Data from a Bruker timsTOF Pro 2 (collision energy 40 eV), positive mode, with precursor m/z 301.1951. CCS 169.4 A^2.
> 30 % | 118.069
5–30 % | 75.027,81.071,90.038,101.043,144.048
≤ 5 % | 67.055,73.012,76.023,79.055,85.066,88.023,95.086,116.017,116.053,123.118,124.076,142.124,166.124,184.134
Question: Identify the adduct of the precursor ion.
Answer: [M+H]+
Question: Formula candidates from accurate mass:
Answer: C15H25F5 (+0.6 ppm), C13H22F2N6 (+1.4 ppm), C15H28N2O2S (+2.2 ppm), C20H25FO (-3.7 ppm), C15H25FN2O3 (+9.7 ppm); 14 CHNOPSFCl formulas within 10 ppm
Question: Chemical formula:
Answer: C15H28N2O2S
Question: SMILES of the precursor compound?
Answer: O=C(NCC1CCCOC1C(C)C)N1CCCSCC1
